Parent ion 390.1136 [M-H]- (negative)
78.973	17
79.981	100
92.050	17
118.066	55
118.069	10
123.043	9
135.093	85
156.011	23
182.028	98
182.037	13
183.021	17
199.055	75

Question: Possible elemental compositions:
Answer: C18H21N3O5S (+1.8 ppm), C20H19F2NO5 (-5.8 ppm), C10H22FN5O8S (+9.1 ppm); 133 CHNOPSFCl formulas within 10 ppm
Question: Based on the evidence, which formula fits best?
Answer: C18H21N3O5S
Question: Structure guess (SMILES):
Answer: CC(NC(=O)NCCc1ccc2c(c1)OCO2)c1cccc(S(N)(=O)=O)c1
Question: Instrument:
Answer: Bruker timsTOF Pro 2
Question: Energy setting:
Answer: 60 eV
Question: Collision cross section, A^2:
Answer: 187.7
